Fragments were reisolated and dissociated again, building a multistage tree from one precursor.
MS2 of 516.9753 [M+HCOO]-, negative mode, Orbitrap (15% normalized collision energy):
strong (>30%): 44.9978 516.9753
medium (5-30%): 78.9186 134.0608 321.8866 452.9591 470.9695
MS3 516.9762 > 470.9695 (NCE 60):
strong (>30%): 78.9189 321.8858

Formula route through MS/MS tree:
C22H19Br2N2O3- -(CH2O2)-> C21H17Br2N2O-
{"formula": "C21H18Br2N2O", "smiles": "OC(CNc1ccccc1)Cn1c2ccc(Br)cc2c2cc(Br)ccc21", "name": "P7C3"}
